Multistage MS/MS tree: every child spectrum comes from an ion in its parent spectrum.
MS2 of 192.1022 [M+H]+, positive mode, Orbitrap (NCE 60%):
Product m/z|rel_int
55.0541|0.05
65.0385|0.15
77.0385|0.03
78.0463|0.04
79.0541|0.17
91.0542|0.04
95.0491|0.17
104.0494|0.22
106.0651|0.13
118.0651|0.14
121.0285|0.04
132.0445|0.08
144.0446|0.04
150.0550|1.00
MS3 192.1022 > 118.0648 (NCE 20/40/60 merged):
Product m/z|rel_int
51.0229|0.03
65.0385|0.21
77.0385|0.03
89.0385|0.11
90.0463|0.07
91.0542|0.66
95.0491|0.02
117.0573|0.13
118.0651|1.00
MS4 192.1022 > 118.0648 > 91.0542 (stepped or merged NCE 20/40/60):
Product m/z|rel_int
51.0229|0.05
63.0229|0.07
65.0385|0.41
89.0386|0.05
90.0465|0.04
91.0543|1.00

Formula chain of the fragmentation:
C11H14NO2+ -(C3H6O2)-> C8H8N+ -(CHN)-> C7H7+
Which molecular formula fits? C11H13NO2
Top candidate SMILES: O=C(O)c1cccc(N2CCCC2)c1
